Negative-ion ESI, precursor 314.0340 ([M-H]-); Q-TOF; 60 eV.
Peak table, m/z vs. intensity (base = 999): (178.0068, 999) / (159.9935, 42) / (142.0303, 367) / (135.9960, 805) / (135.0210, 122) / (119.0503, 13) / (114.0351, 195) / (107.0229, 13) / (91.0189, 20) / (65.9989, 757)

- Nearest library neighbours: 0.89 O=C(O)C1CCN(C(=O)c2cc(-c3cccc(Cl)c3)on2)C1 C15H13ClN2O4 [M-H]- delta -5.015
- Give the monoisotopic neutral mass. 315.0411
- Formulas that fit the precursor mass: C15H10ClN3O3 (+0.7 ppm), C9H15Cl2F4NO2 (-1.0 ppm), C16H5N5O3 (+6.5 ppm), C9H15Cl2N3O5 (+7.6 ppm), C10H6N9O2P (+9.7 ppm); 70 CHNOPSFCl formulas within 10 ppm
- Best-fit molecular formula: C15H10ClN3O3
- Which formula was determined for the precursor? C15H9ClN3O3-
- What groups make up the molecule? amide, benzene ring, pyridine, aryl chloride
- Output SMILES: c1(Cl)cccc(-c2cc(C(=O)Nc3cnccc3O)no2)c1
